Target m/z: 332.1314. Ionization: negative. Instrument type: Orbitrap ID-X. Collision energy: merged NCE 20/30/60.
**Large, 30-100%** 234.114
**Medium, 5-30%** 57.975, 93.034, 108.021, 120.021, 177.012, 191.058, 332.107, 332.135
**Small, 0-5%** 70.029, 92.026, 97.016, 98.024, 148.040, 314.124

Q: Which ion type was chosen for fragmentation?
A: [M-H]-
Q: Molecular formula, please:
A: C18H23NO3S
Q: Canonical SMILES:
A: c1cc(OC(C)C)ccc1C(=O)NCC(C)(O)Cc1ccsc1
Q: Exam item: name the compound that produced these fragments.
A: N-{2-hydroxy-2-[(thiophen-3-yl)methyl]propyl}-4-(propan-2-yloxy)benzamide
